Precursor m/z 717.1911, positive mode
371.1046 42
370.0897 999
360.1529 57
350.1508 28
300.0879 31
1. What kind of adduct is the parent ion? [2M+Na]+
2. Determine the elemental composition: C15H19F2NO4S
3. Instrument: Bruker timsTOF Pro 2
4. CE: 60 eV
5. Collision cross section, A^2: 250.3
